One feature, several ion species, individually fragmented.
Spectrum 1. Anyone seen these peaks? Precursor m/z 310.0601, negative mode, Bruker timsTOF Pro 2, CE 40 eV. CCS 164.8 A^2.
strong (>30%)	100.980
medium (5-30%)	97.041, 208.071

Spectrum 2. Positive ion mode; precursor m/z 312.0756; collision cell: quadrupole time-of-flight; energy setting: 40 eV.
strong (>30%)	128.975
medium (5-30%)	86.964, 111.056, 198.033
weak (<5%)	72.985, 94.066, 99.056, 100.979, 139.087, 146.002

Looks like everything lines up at 311.0674 from 310.0601 as [M-H]-, 311.0683 from 312.0756 as [M+H]+ neutral.
1. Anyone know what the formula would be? C13H14ClN3O4
2. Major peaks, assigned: from the [M-H]- precursor, 208.071 C9H10N3O3-; 100.980 C4H2ClO-; 97.041 C4H5N2O-
3. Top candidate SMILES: Cn1cc(OC2COCC2NC(=O)c2ccoc2Cl)cn1
